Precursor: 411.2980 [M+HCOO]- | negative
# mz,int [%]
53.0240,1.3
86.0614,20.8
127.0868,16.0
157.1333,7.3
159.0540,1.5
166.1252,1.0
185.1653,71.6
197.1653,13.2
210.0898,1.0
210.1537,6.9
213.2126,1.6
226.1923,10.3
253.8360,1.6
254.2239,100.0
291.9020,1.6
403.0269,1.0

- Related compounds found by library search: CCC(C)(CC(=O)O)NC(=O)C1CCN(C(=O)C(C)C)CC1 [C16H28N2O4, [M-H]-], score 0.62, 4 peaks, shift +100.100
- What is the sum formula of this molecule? C20H38N4O2
- Give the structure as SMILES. C(C)N(CCC)CC(C)NC(=O)C1CCCN(C(=O)NC2CCCC2)C1
- Molecule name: N1-cyclopentyl-N3-[(2S)-1-[ethyl(propyl)amino]propan-2-yl]piperidine-1,3-dicarboxamide
- Instrument: Bruker timsTOF Pro 2
- CE: 60 eV
- Collision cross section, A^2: 205.7
